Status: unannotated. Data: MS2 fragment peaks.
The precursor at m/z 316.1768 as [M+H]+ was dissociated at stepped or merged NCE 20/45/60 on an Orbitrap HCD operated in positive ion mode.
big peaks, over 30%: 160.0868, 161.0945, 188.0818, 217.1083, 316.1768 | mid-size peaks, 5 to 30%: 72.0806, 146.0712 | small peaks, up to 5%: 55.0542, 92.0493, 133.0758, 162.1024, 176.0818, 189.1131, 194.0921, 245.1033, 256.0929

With [M+H]+ as the ion type, we get M = 316.1768 - 1.0073 = 315.1695.
Considering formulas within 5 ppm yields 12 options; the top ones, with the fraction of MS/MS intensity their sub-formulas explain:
C16H21N5O2 0.0 ppm, 99%
C8H23ClFN9O -0.9 ppm, 54%
C16H29NOS2 +1.5 ppm, 36%
C11H22ClN9 +2.7 ppm, 83%
C13H22FN5O3 -3.6 ppm, 35%
Of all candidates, C16H21N5O2 explains the product ions best (0.0 ppm, RDBE 9).
The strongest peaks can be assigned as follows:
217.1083 C11H13N4O+, loss of C5H9NO
188.0818 C10H10N3O+, loss of C6H12N2O
162.1024 C9H12N3+, loss of C7H10N2O2
161.0945 C9H11N3+, loss of C7H11N2O2
160.0868 C9H10N3+, loss of C7H12N2O2
146.0712 C8H8N3+, loss of C8H14N2O2
72.0806 C4H10N+, loss of C12H12N4O2
Cleaved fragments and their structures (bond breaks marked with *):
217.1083 *CN(*)C(=O)c1cc(C)nc2c1c(C)nn2C
188.0818 *C(=O)c1cc(C)nc2c1c(C)nn2C
162.1024 *c1cc(C)nc2c1c(C)nn2C
161.0945 *c1cc(C)nc2c1c(C)nn2C
The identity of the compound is c12c(C(=O)N3CC(=O)NCC3(C)C)cc(C)nc1n(C)nc2C, formula C16H21N5O2.
